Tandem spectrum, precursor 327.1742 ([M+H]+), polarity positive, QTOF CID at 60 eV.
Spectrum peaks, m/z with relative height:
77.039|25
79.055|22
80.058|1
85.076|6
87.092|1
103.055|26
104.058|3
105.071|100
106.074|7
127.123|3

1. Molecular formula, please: C16H26N2O3S
2. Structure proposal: CC(C)(CO)N1CCN(S(=O)(=O)CCc2ccccc2)CC1
3. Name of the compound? 2-methyl-2-[4-(2-phenylethanesulfonyl)piperazin-1-yl]propan-1-ol
